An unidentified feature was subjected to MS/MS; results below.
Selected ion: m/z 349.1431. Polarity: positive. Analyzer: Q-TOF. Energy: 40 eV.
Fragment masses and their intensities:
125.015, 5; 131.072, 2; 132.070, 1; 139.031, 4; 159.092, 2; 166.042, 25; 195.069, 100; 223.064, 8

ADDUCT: [M+H]+
NEUTRAL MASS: 348.1353
PRECURSOR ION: C17H22ClN4O2+
FRAGMENTS: 223.064 C11H12ClN2O+; 195.069 C10H12ClN2+; 166.042 C9H9ClN+
DIAGNOSTIC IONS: 125.015 = chlorobenzyl
FORMULA: C17H21ClN4O2
RDBE: 9
GROUPS: lactam, tertiary amine, benzene ring, piperazine, aryl chloride
SMILES: CCCCc1noc(CN2CCNC(=O)C2c2ccccc2Cl)n1
